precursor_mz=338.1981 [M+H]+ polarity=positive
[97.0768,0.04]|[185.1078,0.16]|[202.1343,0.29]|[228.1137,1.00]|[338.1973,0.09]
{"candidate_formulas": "C11H25ClFN9 (+0.8 ppm), C19H23N5O (+1.7 ppm), C14H29FN3O3P (-6.6 ppm), C16H27N5OS (-8.3 ppm), C16H33ClNO2P (-8.7 ppm); 23 CHNOPSFCl formulas within 10 ppm", "formula": "C19H23N5O", "smiles": "Cn1ccnc1CC(NC(=O)NCCn1cccc1)c1ccccc1", "name": "1-[2-(1-methyl-1H-imidazol-2-yl)-1-phenylethyl]-3-[2-(1H-pyrrol-1-yl)ethyl]urea", "instrument": "Bruker timsTOF Pro 2", "collision_energy": "20 eV", "ccs": "179.9"}
